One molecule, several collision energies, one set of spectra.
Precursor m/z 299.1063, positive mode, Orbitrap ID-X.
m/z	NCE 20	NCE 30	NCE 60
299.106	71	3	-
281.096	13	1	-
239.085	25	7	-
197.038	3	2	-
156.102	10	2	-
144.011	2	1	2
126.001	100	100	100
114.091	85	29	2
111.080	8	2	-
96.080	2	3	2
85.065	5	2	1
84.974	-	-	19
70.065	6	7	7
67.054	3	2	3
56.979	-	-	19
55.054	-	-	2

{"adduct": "[M+H]+", "formula": "C13H18N2O4S", "smiles": "Cc1nscc1C(=O)N(CCC(=O)O)CC1CCCO1"}
